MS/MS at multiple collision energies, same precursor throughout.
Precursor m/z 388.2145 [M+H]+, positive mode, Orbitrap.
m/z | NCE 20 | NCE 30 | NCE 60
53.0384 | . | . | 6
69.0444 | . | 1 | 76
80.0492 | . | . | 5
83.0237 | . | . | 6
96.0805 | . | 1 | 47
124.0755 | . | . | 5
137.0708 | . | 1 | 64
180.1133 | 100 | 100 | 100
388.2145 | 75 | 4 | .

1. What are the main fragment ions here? 180.1133 C9H14N3O+, 137.0708 C7H9N2O+, 96.0805 C6H10N+, 69.0444 C3H5N2+
2. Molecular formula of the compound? C20H26FN5O2
3. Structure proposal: Cc1noc(C2CCN(CC(=O)N3CCN(c4ccccc4F)CC3)CC2)n1
